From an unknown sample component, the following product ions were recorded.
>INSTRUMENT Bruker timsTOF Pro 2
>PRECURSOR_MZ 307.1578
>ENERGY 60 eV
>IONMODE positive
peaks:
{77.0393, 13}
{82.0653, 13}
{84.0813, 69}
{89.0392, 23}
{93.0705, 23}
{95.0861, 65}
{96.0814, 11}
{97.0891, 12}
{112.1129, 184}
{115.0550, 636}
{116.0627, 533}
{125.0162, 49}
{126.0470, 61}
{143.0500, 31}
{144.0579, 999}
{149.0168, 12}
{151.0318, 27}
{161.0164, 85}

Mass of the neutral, [M+H]+ basis: 307.1578 - 1.0073 = 306.1505 Da
Taking C17H23ClN2O from the 28 candidates at 10 ppm (+2.1 ppm error, RDBE 7).
Subformula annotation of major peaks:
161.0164 C10H6Cl+, loss of C7H18N2O
143.0500 C10H7O+, loss of C7H17ClN2
126.0470 C10H6+, loss of C7H18ClN2O
125.0162 C7H6Cl+, loss of C10H18N2O; chlorobenzyl
116.0627 C9H8+, loss of C8H16ClN2O
115.0550 C9H7+, loss of C8H17ClN2O
112.1129 C7H14N+, loss of C10H10ClNO
95.0861 C7H11+, loss of C10H13ClN2O
84.0813 C5H10N+, loss of C12H14ClNO; tetrahydropyridinium (piperidine type)
Which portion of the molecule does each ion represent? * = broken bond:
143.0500 *C(=O)C1CC1c1cccc(*)c1
125.0162 *C(*)c1cccc(Cl)c1
116.0627 *c1cccc(C2CC2*)c1
115.0550 *c1cccc(C2CC2*)c1
Formula C17H23ClN2O - structure C1C(C(=O)N2CCCCC2C(C)N)C1c1cccc(Cl)c1.
Isomeric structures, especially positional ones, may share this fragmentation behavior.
